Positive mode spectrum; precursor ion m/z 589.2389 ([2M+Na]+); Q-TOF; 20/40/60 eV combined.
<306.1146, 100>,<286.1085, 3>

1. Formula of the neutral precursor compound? C12H15F2N5O
